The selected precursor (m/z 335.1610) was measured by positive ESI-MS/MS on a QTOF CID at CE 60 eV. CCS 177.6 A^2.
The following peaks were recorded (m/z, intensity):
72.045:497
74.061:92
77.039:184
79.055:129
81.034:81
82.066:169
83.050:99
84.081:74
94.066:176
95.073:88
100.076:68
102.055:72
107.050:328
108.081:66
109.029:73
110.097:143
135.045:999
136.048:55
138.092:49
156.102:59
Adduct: [M+H]+
Formula: C17H22N2O5
Smiles: CN(C)C(=O)C1CCC(CNC(=O)C2COc3ccccc3O2)O1
